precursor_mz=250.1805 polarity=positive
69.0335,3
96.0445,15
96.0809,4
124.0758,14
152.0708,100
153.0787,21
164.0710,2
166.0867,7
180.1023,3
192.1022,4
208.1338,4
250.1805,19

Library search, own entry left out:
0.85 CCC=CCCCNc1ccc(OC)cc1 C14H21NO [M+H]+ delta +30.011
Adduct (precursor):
[M+H]+
Monoisotopic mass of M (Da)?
249.1729
What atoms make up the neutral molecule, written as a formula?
C15H23NO2
Formula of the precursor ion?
C15H24NO2+
Degree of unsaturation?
5
Compound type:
Methylpyridines
Write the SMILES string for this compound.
CCCCc1c(CC=C(C)C)[nH]c(O)c(C)c1=O
Which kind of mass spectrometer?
Orbitrap ID-X
CE:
45% (normalized)
